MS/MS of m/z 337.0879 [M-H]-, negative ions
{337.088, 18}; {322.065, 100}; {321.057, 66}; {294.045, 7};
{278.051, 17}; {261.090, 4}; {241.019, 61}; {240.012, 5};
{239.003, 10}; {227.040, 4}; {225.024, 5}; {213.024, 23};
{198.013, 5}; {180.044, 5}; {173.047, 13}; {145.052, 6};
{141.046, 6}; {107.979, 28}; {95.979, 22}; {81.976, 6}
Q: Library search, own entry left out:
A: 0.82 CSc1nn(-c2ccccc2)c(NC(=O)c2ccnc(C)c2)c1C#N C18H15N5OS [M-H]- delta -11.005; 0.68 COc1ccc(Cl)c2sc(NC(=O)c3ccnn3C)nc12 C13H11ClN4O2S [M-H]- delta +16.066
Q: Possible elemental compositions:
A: C16H14N6OS (+0.6 ppm), C15H18F4O2S (-3.5 ppm), C16H19FN2OS2 (+8.6 ppm); 93 CHNOPSFCl formulas within 10 ppm
Q: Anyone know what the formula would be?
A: C16H14N6OS
Q: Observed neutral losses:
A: CH3 (a methyl radical) to 322.065
Q: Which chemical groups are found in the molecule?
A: amide, nitrile, thioether, benzene ring, pyrazole
Q: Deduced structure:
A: CSc1nn(-c2ccccc2)c(NC(=O)c2ccnn2C)c1C#N
Q: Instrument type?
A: Bruker timsTOF Pro 2
Q: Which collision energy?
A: 40 eV
Q: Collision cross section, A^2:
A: 181.1
